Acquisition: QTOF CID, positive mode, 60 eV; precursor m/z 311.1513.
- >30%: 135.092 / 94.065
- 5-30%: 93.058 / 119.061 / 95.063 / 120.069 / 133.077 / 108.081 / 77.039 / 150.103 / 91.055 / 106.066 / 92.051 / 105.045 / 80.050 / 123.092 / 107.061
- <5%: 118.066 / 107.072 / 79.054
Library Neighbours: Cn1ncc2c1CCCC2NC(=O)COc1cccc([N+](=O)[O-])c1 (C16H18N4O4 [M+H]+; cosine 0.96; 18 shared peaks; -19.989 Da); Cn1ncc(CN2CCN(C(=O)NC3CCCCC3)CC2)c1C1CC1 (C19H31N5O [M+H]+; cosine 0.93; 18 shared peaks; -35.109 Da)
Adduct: [M+H]+
Neutral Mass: 310.1430
Candidate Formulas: C16H23ClN2O2 (-2.5 ppm), C17H18N4O2 (+3.4 ppm), C13H23FO7 (+4.0 ppm), C14H28ClO3P (-7.9 ppm), C14H19F5N2 (-9.1 ppm); 32 CHNOPSFCl formulas within 10 ppm
Formula: C17H18N4O2
Groups: amide, nitrile, benzene ring, pyrazole
Smiles: Cn1ncc2c1CCCC2NC(=O)COc1ccccc1C#N
